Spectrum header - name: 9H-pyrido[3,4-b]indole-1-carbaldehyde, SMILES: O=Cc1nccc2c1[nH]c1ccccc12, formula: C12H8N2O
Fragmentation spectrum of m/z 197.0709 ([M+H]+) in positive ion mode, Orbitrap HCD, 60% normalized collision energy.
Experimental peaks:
115.0540	0.72
140.0494	0.63
142.0651	0.13
167.0605	1.00
168.0683	0.26
169.0761	0.95
185.0712	0.34
197.0714	0.07
